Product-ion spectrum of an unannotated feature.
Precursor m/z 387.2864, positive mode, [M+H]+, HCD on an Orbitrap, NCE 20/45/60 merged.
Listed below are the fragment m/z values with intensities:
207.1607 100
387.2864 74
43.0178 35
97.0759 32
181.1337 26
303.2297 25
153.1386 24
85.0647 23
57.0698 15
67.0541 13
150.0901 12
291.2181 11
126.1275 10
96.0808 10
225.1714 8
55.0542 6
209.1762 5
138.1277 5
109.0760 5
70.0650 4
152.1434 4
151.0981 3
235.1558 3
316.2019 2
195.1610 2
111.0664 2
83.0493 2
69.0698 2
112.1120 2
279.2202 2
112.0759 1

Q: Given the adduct [M+H]+, what is the neutral mass? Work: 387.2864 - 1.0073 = 386.2791 Da.
Candidate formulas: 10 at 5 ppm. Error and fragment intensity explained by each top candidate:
C21H34N6O -0.7 ppm, 99%
C20H38N2O5 +2.7 ppm, 55%
C18H35FN6O2 -3.7 ppm, 89%
Fragments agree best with C21H34N6O, which has 8 rings plus double bonds and a -0.7 ppm error.
Main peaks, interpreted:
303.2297 C16H27N6+, loss of C5H8O
207.1607 C11H19N4+, loss of C10H16N2O
97.0759 C5H9N2+, loss of C16H26N4O
85.0647 C5H9O+, loss of C16H26N6
67.0541 C5H7+, loss of C16H28N6O
57.0698 C4H9+, loss of C17H26N6O; butyl cation
43.0178 C2H3O+, loss of C19H32N6
Annotation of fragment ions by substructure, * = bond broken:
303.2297 *n1c(Cn2nc(C)cc2C)nnc1N1CCC(C(C)(C)C)C1
97.0759 *n1nc(C)cc1C
85.0647 *CC1CCCO1
67.0541 *C(*)C(C)(C)C
Correct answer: Cc1cc(C)n(Cc2nnc(N3CCC(C(C)(C)C)C3)n2CC2CCCO2)n1 with formula C21H34N6O
